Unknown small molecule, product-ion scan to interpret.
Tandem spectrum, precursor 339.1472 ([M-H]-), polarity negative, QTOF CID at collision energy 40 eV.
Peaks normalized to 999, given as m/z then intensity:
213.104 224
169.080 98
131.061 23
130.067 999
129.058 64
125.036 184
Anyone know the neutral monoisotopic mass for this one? 340.1535. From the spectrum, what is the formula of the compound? C18H20N4O3. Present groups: amide; benzene ring; indole; morpholine. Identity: 6-methyl-2-[(2R,6R)-2-methyl-6-(3-methyl-1,2,4-oxadiazol-5-yl)morpholine-4-carbonyl]-1H-indole. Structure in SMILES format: Cc1ccc2cc(C(=O)N3CC(C)OC(c4nc(C)no4)C3)[nH]c2c1.
